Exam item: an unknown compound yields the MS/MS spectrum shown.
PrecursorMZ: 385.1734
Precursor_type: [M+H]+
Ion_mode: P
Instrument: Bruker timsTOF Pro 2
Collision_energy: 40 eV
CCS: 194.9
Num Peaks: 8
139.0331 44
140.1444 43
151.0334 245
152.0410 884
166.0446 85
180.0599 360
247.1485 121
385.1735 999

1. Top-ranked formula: C17H28N4O2S2
2. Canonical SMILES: Cc1nc2sccn2c1CN(C)S(=O)(=O)N1CCC(C(C)(C)C)CC1
3. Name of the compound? 4-tert-butyl-N-methyl-N-({6-methylimidazo[2,1-b][1,3]thiazol-5-yl}methyl)piperidine-1-sulfonamide
